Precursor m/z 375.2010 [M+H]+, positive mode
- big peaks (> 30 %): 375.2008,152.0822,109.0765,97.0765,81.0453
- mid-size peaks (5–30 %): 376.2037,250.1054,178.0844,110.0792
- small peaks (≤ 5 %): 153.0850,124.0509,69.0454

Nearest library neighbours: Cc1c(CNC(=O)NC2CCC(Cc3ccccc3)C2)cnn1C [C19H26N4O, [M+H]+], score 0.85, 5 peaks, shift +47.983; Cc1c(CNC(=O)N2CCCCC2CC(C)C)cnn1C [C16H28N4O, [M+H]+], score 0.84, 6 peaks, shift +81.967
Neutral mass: 374.1930
Deduce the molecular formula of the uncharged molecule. C17H25F3N4O2
What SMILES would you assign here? n1cc(CNC(=O)N2CCC(C(F)(F)F)C3(CCOCC3)C2)cn1CC
MS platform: Bruker timsTOF Pro 2
Energy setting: stepped 20/40/60 eV
CCS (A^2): 190.9
